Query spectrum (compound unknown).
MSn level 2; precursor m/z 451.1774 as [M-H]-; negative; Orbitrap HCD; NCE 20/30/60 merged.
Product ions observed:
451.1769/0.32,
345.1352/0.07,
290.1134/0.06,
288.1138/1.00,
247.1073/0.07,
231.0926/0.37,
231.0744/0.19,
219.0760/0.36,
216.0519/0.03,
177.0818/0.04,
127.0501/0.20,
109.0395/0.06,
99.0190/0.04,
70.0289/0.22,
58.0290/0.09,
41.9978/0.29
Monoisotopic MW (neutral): 452.1860. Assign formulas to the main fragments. 290.1134 C14H16N3O4-; 247.1073 C13H15N2O3-; 219.0760 C11H11N2O3-; 127.0501 C5H7N2O2-; 109.0395 C5H5N2O-; 70.0289 C3H4NO-; 58.0290 C2H4NO-; 41.9978 CNO-. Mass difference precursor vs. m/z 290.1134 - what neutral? C10H8FN. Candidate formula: C24H25FN4O4. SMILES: COc1ccccc1CN1C(=O)NC(CCC(=O)NCCc2c[nH]c3ccc(F)cc23)C1=O.
